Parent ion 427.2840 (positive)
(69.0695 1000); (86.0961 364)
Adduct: [M+H]+
Neutral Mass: 426.2770
Formula: C27H38O4
Precursor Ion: C27H39O4+
Fragments: 69.0695 C5H9+
Diagnostic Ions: 69.0695 = prenyl cation
Name: (25R)-Spirost-4-ene-3,12-dione
Smiles: CC1CCC2(OC1)OC1CC3C4CCC5=CC(=O)CCC5(C)C4CC(=O)C3(C)C1C2C
Instrument: Orbitrap ID-X
Collision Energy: NCE 60
